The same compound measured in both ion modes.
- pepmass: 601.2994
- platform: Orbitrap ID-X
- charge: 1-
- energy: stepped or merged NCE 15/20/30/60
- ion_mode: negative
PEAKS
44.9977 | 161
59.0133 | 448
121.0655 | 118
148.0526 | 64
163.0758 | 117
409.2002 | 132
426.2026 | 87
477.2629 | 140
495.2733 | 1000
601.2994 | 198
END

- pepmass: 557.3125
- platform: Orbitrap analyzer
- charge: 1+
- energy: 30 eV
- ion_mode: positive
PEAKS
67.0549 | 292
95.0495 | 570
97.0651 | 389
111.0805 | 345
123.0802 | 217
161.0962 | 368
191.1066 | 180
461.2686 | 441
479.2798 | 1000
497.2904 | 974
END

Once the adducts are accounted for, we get 556.3012 from 601.2994 as [M+HCOO]-, 556.3052 from 557.3125 as [M+H]+.
Give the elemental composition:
C32H44O8
Assigned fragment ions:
from the [M+HCOO]- precursor, 495.2733 C30H39O6-, 477.2629 C30H37O5-, 409.2002 C25H29O5-, 59.0133 C2H3O2-, 44.9977 CHO2-
Structure, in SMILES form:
O=C1C(O)=CC2C(=CCC3C2(C)C(=O)CC2(C)C(C(C)(O)C(=O)C=CC(C)(C)OC(C)=O)C(O)CC32C)C1(C)C
Which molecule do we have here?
Cucurbitacin E
Isolated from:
Ecballium elaterium, Wilbrandia ebracteata and others
